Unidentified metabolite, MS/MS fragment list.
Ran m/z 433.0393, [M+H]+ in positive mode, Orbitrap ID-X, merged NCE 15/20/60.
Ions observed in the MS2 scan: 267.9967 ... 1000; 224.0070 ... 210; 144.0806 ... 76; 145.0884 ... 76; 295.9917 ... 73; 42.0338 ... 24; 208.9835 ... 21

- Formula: C19H17BrN2O5
- What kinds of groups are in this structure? amide, methoxy, carbamate, benzene ring, aryl bromide
- SMILES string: c1cc2c(cc1NC(=O)C1c3cc(Br)ccc3CCN1C(=O)OC)OCO2
